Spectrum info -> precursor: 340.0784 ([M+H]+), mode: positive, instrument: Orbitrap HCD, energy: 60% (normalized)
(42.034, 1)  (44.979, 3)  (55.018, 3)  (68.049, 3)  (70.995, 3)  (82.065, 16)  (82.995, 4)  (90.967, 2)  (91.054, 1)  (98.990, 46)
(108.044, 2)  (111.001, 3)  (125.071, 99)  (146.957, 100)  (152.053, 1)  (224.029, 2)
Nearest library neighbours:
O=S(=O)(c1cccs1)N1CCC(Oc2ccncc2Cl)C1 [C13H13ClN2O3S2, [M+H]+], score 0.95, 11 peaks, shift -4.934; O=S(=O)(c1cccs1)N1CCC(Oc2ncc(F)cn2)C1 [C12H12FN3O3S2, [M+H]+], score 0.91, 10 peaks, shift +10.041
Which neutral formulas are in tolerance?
C14H17N3O3S2 (0.0 ppm), C12H19FNO5PS (+1.7 ppm), C15H10FN7S (+2.6 ppm); 48 CHNOPSFCl formulas within 5 ppm
What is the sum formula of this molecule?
C14H17N3O3S2
Structural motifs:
sulfonamide, pyrrolidine, thiophene, pyrimidine
Deduced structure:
Cc1cc(C)nc(OC2CCN(S(=O)(=O)c3cccs3)C2)n1
